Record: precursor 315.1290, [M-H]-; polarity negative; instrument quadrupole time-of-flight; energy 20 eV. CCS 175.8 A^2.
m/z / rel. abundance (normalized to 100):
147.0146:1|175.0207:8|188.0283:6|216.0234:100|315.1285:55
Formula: C16H20N4OS
Precursor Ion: C16H19N4OS-
Smiles: c1ccc(-c2nnc(SCC(=O)N3CCCC(C)C3)[nH]2)cc1
